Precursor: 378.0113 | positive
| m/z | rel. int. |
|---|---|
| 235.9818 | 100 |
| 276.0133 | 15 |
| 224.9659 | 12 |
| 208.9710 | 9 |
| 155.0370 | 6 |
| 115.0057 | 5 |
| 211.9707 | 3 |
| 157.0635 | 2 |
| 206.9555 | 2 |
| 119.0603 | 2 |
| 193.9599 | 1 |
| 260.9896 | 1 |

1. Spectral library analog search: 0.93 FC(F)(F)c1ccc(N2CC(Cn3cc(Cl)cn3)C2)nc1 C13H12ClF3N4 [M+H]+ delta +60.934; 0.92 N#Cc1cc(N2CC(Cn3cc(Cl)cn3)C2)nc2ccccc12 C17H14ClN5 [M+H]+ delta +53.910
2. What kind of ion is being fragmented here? [M+H]+
3. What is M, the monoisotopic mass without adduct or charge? 377.0043
4. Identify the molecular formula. C15H13BrClN5
5. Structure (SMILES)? N1(c2ncc3cc(Br)ccc3n2)CC(Cn2cc(Cl)cn2)C1
6. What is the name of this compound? 6-bromo-2-{3-[(4-chloro-1H-pyrazol-1-yl)methyl]azetidin-1-yl}quinazoline
7. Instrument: Orbitrap ID-X
8. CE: NCE 60
